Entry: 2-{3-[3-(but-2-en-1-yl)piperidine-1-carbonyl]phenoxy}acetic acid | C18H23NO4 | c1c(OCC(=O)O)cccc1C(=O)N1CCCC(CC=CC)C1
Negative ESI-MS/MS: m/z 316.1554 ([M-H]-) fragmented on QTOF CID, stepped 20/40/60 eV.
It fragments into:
92.0263[3]; 148.0402[2]; 162.0557[2]
202.0870[8]; 256.1339[3]; 258.1501[100]
272.1650[2]; 316.1552[17]
